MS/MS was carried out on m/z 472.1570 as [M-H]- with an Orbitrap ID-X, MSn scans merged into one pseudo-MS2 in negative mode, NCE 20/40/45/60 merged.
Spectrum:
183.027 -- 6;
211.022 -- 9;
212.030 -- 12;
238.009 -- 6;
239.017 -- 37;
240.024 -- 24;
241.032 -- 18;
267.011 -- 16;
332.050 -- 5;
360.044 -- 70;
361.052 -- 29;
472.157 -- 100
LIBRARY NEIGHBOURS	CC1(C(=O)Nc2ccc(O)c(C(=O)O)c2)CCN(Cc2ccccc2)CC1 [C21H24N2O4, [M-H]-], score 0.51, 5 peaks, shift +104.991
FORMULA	C28H27NO4S
PRECURSOR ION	C28H26NO4S-
FRAGMENTS	361.052 C21H13O4S-, 267.011 C15H7O3S-, 241.032 C14H9O2S-, 240.024 C14H8O2S-, 239.017 C14H7O2S-, 238.009 C14H6O2S-, 212.030 C13H8OS-, 211.022 C13H7OS-
CLASS	Organic oxygen compounds > Organooxygen compounds > Carbonyl compounds
SMILES	O=C(c1ccc(OCCN2CCCCC2)cc1)c1c(-c2ccc(O)cc2)sc2cc(O)ccc12
NAME	raloxifene
